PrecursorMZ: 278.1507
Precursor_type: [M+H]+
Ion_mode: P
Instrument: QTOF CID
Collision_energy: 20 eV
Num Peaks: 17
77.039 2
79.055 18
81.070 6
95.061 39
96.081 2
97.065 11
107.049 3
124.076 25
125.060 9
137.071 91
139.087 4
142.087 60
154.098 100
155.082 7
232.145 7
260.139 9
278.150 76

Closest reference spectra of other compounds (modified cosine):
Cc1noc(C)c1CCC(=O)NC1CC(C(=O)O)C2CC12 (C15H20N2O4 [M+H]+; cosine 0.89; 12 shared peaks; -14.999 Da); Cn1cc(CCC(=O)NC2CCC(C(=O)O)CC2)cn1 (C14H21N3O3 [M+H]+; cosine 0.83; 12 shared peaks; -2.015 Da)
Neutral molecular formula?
C14H19N3O3
What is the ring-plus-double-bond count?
7
Connectivity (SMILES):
Cn1cc(CCC(=O)NC2CC(C(=O)O)C3CC23)cn1
